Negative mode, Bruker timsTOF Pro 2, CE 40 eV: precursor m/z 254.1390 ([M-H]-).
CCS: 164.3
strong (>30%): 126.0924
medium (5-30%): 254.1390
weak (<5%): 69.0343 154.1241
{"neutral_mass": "255.1471", "candidate_formulas": "C7H22N5O3P (+1.0 ppm), C13H21NO4 (-3.1 ppm), C9H17N7O2 (+7.5 ppm), C10H22FNO5 (-7.5 ppm), C14H17N5 (-8.3 ppm); 9 CHNOPSFCl formulas within 10 ppm", "formula": "C13H21NO4", "fragments": "126.0924 C7H12NO-", "smiles": "CC1(C(=O)N2CCC(O)(C(=O)O)CC2)CCCC1"}
